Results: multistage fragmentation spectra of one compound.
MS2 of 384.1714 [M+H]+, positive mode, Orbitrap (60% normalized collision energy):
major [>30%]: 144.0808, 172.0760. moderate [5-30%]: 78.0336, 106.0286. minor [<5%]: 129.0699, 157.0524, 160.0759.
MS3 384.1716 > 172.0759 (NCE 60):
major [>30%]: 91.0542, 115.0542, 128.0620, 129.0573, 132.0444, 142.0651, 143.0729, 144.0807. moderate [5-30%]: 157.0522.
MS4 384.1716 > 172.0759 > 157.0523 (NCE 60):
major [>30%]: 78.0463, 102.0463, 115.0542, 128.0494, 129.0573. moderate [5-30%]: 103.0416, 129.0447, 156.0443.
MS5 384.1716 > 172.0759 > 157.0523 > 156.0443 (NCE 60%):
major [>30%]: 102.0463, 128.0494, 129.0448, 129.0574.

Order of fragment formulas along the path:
C24H22N3O2+ -(C13H12N2O)-> C11H10NO+ -(CH3)-> C10H7NO+ -(H)-> C10H6NO+
Write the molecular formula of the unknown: C24H21N3O2
SMILES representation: Cc1ccccc1N(Cc1cc2cccc(C)c2[nH]c1=O)C(=O)c1cccnc1
Molecule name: N-[(2-hydroxy-8-methyl-3-quinolinyl)methyl]-N-(2-methylphenyl)nicotinamide
